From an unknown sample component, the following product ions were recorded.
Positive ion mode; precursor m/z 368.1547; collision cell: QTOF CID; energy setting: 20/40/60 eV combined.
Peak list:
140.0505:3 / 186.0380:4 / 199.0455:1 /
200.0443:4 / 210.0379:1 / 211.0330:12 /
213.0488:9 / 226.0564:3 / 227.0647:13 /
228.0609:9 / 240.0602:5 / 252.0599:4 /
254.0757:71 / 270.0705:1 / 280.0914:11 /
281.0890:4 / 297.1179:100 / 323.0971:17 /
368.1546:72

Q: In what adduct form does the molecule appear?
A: [M+H]+
Q: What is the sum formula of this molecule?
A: C19H21N5OS
Q: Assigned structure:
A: CCNC(=O)N1CCN(c2ncnc3sc(-c4ccccc4)cc23)CC1
